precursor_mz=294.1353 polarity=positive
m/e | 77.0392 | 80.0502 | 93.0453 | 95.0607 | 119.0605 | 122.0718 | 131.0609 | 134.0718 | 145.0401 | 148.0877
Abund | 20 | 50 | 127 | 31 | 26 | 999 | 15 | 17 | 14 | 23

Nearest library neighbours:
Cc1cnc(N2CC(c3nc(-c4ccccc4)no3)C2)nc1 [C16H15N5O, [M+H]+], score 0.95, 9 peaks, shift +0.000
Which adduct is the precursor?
[M+H]+
Candidate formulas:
C16H15N5O (+1.2 ppm), C12H23NO5S (-5.7 ppm), C13H21F2NO2S (+6.5 ppm), C10H20ClN5O3 (+8.7 ppm); 21 CHNOPSFCl formulas within 10 ppm
Formula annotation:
C16H15N5O
Best-matching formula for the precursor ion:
C16H16N5O+
Give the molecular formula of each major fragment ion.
122.0718 C6H8N3+; 95.0607 C5H7N2+; 93.0453 C5H5N2+
Q: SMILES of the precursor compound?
Cc1ccnc(N2CC(c3nc(-c4ccccc4)no3)C2)n1
State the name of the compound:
4-methyl-2-[3-(3-phenyl-1,2,4-oxadiazol-5-yl)azetidin-1-yl]pyrimidine
MS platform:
Bruker timsTOF Pro 2
Collision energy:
40 eV
CCS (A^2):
177.2
